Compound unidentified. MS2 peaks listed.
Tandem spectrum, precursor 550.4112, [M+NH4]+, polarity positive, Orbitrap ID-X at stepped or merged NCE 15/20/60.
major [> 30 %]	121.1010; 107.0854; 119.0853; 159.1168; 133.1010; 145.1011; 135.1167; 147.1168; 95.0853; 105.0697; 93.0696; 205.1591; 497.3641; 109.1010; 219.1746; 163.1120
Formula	C32H52O6
Groups	ester, ketone, alcohol, steroid-type tetracycle
Name	alisol A 24-acetate
Smiles	C(C)(=O)OC(C(O)CC(C)C1=C2CC(O)C3C4(C)CCC(=O)C(C)(C)C4CCC3(C)C2(C)CC1)C(C)(C)O
Reported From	Phellodendron amurense, Alisma plantago-aquatica
